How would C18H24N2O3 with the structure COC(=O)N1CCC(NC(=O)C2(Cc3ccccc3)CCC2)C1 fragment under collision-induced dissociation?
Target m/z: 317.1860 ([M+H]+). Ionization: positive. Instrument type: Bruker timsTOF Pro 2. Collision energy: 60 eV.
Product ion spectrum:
strong (>30%): 91.0545
medium (5-30%): 115.0546 117.0701
weak (<5%): 65.0388
